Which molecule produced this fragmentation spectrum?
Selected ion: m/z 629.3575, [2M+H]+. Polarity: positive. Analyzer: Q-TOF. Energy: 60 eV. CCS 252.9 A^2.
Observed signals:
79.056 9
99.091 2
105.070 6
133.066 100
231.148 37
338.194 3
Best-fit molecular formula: C17H22N4O2. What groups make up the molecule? amide; tertiary amine; benzene ring; piperazine. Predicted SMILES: Cc1cc(C)cc(C(=O)N2CCN(Cc3nc(C)no3)CC2)c1.
